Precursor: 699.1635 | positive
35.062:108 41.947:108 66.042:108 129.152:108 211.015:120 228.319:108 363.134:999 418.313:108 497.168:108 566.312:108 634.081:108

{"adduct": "[2M+Na]+", "neutral_mass": "338.0856", "formula": "C16H19ClN2O2S", "smiles": "COC(CNC(=O)c1ncsc1C(C)C)c1ccc(Cl)cc1", "instrument": "Bruker timsTOF Pro 2", "collision_energy": "40 eV", "ccs": "250.4"}
